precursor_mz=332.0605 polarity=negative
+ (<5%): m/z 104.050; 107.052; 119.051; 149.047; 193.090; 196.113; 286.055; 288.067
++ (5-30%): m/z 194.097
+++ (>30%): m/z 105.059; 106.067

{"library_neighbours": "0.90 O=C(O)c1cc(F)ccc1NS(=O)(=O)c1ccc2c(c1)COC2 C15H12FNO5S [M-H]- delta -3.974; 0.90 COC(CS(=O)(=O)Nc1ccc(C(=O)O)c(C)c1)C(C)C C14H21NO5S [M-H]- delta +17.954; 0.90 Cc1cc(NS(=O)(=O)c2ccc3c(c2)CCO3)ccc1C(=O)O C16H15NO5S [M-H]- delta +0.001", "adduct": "[M-H]-", "candidate_formulas": "C16H15NO5S (+2.1 ppm), C15H18Cl2FNO2 (-6.3 ppm), C9H16FNO11 (-8.9 ppm); 80 CHNOPSFCl formulas within 10 ppm", "formula": "C16H15NO5S", "smiles": "Cc1cc(NS(=O)(=O)c2ccc3c(c2)COC3)ccc1C(=O)O", "name": "4-(1,3-dihydro-2-benzofuran-5-sulfonamido)-2-methylbenzoic acid", "instrument": "Bruker timsTOF Pro 2", "collision_energy": "60 eV", "ccs": "178.6"}
